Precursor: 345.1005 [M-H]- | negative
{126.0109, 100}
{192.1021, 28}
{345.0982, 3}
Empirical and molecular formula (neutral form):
C18H19ClN2O3
Formula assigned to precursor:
C18H18ClN2O3-
Which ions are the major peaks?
192.1021 C11H14NO2-
Going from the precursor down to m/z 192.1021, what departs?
C7H4ClNO
Functional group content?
urea, benzene ring, aryl chloride
Proposed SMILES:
O=C(Nc1ccc(Cl)cc1)Nc1cccc(OCC2CCCO2)c1
Which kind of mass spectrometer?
Orbitrap ID-X
Energy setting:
20% (normalized)
